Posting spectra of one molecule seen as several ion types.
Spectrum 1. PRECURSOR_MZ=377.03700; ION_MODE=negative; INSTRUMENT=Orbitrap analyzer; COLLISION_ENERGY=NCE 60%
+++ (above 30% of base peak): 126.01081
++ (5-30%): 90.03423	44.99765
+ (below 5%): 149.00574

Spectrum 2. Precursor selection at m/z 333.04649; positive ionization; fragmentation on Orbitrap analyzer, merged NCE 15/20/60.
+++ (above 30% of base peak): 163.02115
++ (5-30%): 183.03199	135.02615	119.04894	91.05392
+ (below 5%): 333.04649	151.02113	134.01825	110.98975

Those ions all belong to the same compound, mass 332.0388 from 377.03700 as [M+HCOO]-, 332.0392 from 333.04649 as [M+H]+.
{"formula": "C16H13ClN2O2S", "fragments": "from the [M+HCOO]- precursor, 90.03423 C6H4N-", "smiles": "O=C(NCc1cc(-c2ccco2)cs1)Nc1ccccc1Cl"}
